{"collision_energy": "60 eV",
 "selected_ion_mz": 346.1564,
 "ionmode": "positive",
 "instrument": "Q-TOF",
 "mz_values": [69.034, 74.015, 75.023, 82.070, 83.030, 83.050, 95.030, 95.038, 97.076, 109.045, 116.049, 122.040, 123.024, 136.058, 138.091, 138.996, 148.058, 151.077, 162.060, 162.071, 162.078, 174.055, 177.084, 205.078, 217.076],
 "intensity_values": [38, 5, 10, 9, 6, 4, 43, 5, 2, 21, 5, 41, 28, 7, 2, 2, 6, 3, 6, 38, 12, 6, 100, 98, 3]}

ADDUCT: [M+H]+
FORMULA: C18H20FN3O3
PRECURSOR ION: C18H21FN3O3+
FRAGMENTS: 205.078 C11H10FN2O+, 177.084 C10H10FN2+, 162.060 C9H7FN2+, 109.045 C7H6F+, 95.030 C6H4F+, 83.050 C5H7O+, 75.023 C6H3+, 69.034 C4H5O+
SMILES: CC1(c2nnc(-c3cccc(F)c3)o2)CN(C(=O)CC2CCOC2)C1
NAME: 1-{3-[5-(3-fluorophenyl)-1,3,4-oxadiazol-2-yl]-3-methylazetidin-1-yl}-2-[(3R)-oxolan-3-yl]ethan-1-one
